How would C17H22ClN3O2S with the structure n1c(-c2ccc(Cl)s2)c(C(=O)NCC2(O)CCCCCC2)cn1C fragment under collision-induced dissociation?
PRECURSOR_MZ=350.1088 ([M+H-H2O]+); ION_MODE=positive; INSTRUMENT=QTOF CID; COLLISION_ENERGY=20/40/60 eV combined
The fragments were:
mz,intensity
92.049,23
109.102,42
134.021,38
187.077,27
189.013,122
190.019,76
196.995,31
224.989,999
350.111,320
